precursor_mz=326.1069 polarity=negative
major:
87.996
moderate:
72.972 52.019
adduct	[M-H]-
formula	C18H18ClN3O
smiles	O=C(Nc1ccc2ccccc2c1)c1c(Cl)c(CCC)nn1C
instrument	Orbitrap ID-X
collision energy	60% (normalized)
